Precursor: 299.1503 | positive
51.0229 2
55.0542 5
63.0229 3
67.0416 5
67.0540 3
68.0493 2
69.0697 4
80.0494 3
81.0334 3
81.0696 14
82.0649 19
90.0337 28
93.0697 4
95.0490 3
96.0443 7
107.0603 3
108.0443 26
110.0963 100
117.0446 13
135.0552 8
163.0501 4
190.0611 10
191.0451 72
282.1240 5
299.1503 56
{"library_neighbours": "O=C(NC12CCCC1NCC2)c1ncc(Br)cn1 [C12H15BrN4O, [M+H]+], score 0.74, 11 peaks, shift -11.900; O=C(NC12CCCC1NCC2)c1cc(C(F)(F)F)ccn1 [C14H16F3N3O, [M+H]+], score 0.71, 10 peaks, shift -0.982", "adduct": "[M+H]+", "candidate_formulas": "C16H18N4O2 (+0.2 ppm), C9H18N10S (-2.1 ppm), C13H22ClF3N2 (+2.2 ppm), C10H24Cl2N6 (-3.1 ppm), C13H19FN4O3 (-3.7 ppm); 14 CHNOPSFCl formulas within 5 ppm", "formula": "C16H18N4O2", "fragments": "110.0963 C7H12N+; 108.0443 C6H6NO+; 90.0337 C6H4N+; 82.0649 C5H8N+; 81.0696 C6H9+", "rdbe": "10", "groups": "amide; secondary amine; pyridine; pyrrolidine", "smiles": "O=C(NC12CCCC1NCC2)c1coc(-c2ccccn2)n1", "instrument": "Orbitrap ID-X, MSn scans merged into one pseudo-MS2", "collision_energy": "merged NCE 20/40/45/60"}
